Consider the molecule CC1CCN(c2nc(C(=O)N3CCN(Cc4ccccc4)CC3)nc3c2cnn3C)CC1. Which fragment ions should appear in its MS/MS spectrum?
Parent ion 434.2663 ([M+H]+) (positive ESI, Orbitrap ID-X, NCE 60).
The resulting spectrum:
(55.0540;6) (65.0383;3) (91.0538;100) (98.0960;5) (148.0614;6) (230.1400;6) (246.1347;3) (248.1505;68) (257.1508;4) (301.1772;16) (327.1926;6) (416.2553;4)
